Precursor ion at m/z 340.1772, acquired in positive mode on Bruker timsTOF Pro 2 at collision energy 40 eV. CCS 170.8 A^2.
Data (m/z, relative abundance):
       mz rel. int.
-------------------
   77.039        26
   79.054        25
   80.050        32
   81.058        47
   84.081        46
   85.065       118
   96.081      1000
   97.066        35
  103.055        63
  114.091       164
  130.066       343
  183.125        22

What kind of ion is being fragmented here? [M+H]+. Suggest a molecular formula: C18H21N5O2. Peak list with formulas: 130.066 C9H8N+; 114.091 C6H12NO+; 103.055 C8H7+; 97.066 C6H9O+; 96.081 C6H10N+; 85.065 C5H9O+; 84.081 C5H10N+; 81.058 C5H7N+. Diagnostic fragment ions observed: 84.081 = tetrahydropyridinium (piperidine type), 77.039 = phenyl. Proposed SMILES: N#Cc1ccc(CCC(=O)N2CCCC(O)(Cn3ccnn3)C2)cc1.
